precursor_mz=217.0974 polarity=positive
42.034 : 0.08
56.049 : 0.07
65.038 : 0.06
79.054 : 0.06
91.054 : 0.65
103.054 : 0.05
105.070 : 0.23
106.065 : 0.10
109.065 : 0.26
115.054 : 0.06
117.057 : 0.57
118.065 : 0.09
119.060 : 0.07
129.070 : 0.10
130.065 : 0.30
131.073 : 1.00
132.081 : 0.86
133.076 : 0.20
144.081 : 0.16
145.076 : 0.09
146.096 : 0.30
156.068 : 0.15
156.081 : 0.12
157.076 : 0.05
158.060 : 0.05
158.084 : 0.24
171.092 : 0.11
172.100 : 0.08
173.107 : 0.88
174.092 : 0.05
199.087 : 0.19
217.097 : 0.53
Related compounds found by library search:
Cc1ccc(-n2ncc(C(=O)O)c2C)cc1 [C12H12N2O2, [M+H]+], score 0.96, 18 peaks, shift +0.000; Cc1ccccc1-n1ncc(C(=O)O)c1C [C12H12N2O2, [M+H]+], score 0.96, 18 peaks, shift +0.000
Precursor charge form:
[M+H]+
Formulas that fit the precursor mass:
C12H12N2O2 (+1.1 ppm), C7H15F3N2S (-3.1 ppm), C9H16ClF3 (+4.0 ppm); 4 CHNOPSFCl formulas within 5 ppm
Provide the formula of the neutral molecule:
C12H12N2O2
Losses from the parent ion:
CO2 (carbon dioxide) to 173.107
Any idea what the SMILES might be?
Cc1cccc(-n2ncc(C(=O)O)c2C)c1
Instrument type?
Orbitrap ID-X
CE:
NCE 45%
